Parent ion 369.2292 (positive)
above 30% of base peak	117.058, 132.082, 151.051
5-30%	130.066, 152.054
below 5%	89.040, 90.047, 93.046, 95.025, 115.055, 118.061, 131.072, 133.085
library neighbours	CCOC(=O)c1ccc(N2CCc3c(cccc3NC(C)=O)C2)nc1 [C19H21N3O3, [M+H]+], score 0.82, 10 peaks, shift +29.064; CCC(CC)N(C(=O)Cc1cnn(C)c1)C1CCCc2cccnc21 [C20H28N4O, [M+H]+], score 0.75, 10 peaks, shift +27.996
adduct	[M+H]+
neutral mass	368.2212
formula	C21H28N4O2
precursor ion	C21H29N4O2+
groups	amide; pyridine; pyrazole
smiles	CCC(CC)N(C(=O)c1cc2n(n1)CCCO2)C1CCCc2cccnc21
instrument	Bruker timsTOF Pro 2
collision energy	60 eV
ccs	189.1
